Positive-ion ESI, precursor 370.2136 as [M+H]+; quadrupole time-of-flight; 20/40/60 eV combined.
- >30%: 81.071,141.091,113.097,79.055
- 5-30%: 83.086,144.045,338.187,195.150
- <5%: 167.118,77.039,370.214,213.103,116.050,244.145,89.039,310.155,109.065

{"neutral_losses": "CH4O (methanol) to 338.187", "formula": "C21H27N3O3", "groups": "amide, methoxy, benzene ring, indole, piperazine", "smiles": "COCCC1(C(=O)N2CCN(C(=O)c3cc4ccccc4[nH]3)CC2)CCC1", "name": "2-{4-[1-(2-methoxyethyl)cyclobutanecarbonyl]piperazine-1-carbonyl}-1H-indole"}
